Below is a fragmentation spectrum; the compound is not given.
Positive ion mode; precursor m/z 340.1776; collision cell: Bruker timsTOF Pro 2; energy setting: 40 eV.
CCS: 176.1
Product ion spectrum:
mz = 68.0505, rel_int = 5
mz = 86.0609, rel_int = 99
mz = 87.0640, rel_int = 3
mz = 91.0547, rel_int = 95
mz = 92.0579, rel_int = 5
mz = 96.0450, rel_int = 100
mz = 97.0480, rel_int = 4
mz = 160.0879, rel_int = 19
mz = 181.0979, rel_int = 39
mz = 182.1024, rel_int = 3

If [M+H]+ is correct, the neutral compound is 340.1776 - 1.0073 = 339.1703 Da.
Accurate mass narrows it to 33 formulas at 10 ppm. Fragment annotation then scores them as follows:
C15H22FN5O3 -1.0 ppm, 98%
C18H21N5O2 +2.4 ppm, 98%
C13H21F4N5O +6.2 ppm, 98%
C15H25N5O2S -7.6 ppm, 98%
Rather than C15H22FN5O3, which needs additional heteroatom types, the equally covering C18H21N5O2 is selected (+2.4 ppm, RDBE 11).
Fragment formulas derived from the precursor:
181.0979 C9H13N2O2+, loss of C9H9N3
160.0879 C9H10N3+, loss of C9H12N2O2
96.0450 C5H6NO+, loss of C13H16N4O
91.0547 C7H7+, loss of C11H15N5O2; benzyl/tropylium
86.0609 C4H8NO+, loss of C14H14N4O
68.0505 C4H6N+, loss of C14H16N4O2
Which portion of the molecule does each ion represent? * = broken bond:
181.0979 *C1COCCN1Cc1cnoc1C
160.0879 *c1ncnn1Cc1ccccc1
96.0450 *Cc1cnoc1C
91.0547 *Cc1ccccc1
The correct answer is 3-(1-benzyl-1H-1,2,4-triazol-5-yl)-4-[(5-methyl-1,2-oxazol-4-yl)methyl]morpholine, C18H21N5O2, SMILES Cc1oncc1CN1CCOCC1c1ncnn1Cc1ccccc1.
